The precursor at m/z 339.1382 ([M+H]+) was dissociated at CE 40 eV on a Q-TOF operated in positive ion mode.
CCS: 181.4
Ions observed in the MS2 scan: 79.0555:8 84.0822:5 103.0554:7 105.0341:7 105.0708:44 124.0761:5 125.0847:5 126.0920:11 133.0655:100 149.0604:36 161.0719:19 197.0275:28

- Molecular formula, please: C16H22N2O4S
- Translate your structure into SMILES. C1CCc2cc(S(=O)(=O)NC3CCC(=O)NC3(C)C)ccc2O1
- What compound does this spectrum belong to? N-(2,2-dimethyl-6-oxopiperidin-3-yl)-3,4-dihydro-2H-1-benzopyran-6-sulfonamide
